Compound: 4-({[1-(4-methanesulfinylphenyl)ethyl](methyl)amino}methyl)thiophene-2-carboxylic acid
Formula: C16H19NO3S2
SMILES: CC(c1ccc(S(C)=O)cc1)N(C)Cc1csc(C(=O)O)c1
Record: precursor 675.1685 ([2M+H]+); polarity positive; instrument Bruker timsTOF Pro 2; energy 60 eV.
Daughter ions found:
141.001	100	C6H5O2S+
167.054	88	C9H11OS+
121.066	10
Collision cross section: 229.7
